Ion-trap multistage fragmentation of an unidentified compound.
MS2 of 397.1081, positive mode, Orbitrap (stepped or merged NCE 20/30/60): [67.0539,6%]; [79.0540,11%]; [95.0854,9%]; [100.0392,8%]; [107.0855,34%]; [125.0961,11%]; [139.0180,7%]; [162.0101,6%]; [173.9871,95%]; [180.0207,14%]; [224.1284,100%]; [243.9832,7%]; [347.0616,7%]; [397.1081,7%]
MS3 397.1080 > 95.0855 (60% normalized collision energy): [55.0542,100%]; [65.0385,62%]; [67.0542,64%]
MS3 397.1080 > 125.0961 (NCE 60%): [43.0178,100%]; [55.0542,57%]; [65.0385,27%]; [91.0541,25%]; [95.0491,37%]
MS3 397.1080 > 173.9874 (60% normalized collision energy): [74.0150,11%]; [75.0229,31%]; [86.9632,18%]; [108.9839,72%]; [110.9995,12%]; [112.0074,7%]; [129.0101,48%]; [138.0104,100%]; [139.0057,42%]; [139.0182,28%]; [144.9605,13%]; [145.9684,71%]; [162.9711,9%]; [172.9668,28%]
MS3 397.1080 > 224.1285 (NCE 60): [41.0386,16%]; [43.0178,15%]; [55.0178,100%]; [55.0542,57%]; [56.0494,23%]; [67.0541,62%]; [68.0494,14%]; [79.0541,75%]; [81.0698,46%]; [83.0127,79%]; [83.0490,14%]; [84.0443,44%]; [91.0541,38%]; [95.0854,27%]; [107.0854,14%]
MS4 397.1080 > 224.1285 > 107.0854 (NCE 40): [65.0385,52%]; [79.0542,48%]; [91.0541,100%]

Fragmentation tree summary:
C19H23Cl2N2O3+ -(C12H12Cl2N2O3)-> C7H11+
C19H23Cl2N2O3+ -(C11H10Cl2N2O2)-> C8H13O+
C19H23Cl2N2O3+ -(C12H17NO3)-> C7H6Cl2N+
C19H23Cl2N2O3+ -(C7H5Cl2N)-> C12H18NO3+ -(C4H7NO3)-> C8H11+
{"adduct": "[M+H]+", "formula": "C19H22Cl2N2O3", "smiles": "O=C(C1CC(=O)N(c2cc(Cl)cc(Cl)c2)C1)N1CC(C2CCOCC2)C1"}
